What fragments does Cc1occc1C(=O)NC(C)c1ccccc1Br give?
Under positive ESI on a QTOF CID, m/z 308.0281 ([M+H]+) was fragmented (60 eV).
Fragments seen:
mz_values <- c(104.0625, 103.0546, 77.0390, 109.0289, 78.0468, 83.0491, 102.0467)
intensity_values <- c(100.0, 69.7, 53.0, 40.7, 38.3, 5.9, 4.6)
